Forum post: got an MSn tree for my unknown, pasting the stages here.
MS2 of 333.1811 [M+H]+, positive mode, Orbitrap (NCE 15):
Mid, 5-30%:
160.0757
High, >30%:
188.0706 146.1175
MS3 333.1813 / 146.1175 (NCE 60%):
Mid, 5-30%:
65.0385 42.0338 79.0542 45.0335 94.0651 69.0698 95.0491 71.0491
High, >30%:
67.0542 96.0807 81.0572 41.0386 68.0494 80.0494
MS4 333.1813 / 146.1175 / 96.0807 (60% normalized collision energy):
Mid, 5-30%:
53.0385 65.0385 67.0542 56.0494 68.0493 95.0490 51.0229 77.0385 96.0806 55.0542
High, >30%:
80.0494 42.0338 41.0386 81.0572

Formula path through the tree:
C18H25N2O4+, minus C11H9NO2 gives C7H16NO2+, minus CH6O2 gives C6H10N+
1. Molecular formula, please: C18H24N2O4
2. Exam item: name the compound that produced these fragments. 1-{2-[4-hydroxy-4-(methoxymethyl)piperidin-1-yl]-2-oxoethyl}-1,2,3,4-tetrahydroquinolin-2-one
3. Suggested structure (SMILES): COCC1(O)CCN(C(=O)CN2C(=O)CCc3ccccc32)CC1
